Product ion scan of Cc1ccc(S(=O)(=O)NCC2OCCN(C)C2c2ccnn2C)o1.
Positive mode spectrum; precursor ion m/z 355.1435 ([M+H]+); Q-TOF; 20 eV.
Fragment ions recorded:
peak_list = {86.061: (11, "C4H8NO+"), 112.076: (15, "C6H10NO+"), 125.071: (25, "C6H9N2O+"), 182.129: (76, "C9H16N3O+"), 194.129: (13, "C10H16N3O+"), 216.044: 15, 259.075: (27, "C10H15N2O4S+"), 273.096: 22, 282.092: (4, "C12H16N3O3S+"), 298.086: (71, "C12H16N3O4S+"), 324.102: (10, "C14H18N3O4S+"), 355.144: (100, "C15H23N4O4S+")}
CCS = 182.5
